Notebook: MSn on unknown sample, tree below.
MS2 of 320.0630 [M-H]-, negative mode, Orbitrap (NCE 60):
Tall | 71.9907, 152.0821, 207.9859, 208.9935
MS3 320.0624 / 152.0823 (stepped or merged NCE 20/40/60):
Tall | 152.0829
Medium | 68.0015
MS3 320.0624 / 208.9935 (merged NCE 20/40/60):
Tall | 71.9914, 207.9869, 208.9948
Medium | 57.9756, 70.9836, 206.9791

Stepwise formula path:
C15H15ClN3OS-, minus C6H9NO gives C9H6ClN2S-
Question: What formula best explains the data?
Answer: C15H16ClN3OS
Question: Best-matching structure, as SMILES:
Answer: O=C(CN1CCCC1)Nc1nc(-c2ccc(Cl)cc2)cs1
